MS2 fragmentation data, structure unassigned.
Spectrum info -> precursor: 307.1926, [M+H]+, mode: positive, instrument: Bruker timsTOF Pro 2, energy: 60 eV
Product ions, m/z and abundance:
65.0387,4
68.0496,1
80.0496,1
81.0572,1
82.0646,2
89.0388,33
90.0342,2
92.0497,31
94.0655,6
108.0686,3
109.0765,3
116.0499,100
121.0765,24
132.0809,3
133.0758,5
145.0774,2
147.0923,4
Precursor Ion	C19H23N4+
Fragments	147.0923 C9H11N2+; 133.0758 C8H9N2+; 121.0765 C7H9N2+; 116.0499 C8H6N+; 94.0655 C6H8N+; 92.0497 C6H6N+; 89.0388 C7H5+; 65.0387 C5H5+
Formula	C19H22N4
Rdbe	11
Smiles	Cc1cccc(NCC2CCN(Cc3cccc(C#N)c3)C2)n1
Name	3-[(3-{[(6-methylpyridin-2-yl)amino]methyl}pyrrolidin-1-yl)methyl]benzonitrile
